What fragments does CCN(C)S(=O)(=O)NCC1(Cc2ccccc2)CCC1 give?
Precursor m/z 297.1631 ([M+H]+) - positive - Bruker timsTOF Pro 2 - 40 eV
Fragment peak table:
| m/z | rel. int. | ion |
|---|---|---|
| 91.055 | 999 | C7H7+ |
| 122.028 | 158 | C3H8NO2S+ |
| 117.070 | 84 | C9H9+ |
| 81.071 | 58 | C6H9+ |
| 93.996 | 48 | CH4NO2S+ |
| 79.055 | 25 | C6H7+ |
| 139.054 | 23 |  |
| 115.055 | 22 | C9H7+ |
| 106.066 | 21 |  |
Ion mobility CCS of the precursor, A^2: 164.0
